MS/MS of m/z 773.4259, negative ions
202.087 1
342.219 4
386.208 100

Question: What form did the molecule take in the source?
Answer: [2M-H]-
Question: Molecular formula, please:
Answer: C21H29N3O4
Question: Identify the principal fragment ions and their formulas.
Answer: 386.208 C21H28N3O4-, 342.219 C20H28N3O2-
Question: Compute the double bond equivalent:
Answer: 9
Question: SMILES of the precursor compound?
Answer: CCN1CCCC1CN1CC(C(=O)NC(Cc2ccccc2)C(=O)O)CC1=O
Question: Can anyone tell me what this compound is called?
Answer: (2S)-2-({1-[(1-ethylpyrrolidin-2-yl)methyl]-5-oxopyrrolidin-3-yl}formamido)-3-phenylpropanoic acid
Question: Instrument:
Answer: Bruker timsTOF Pro 2
Question: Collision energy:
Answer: 40 eV
Question: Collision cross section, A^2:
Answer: 275.9
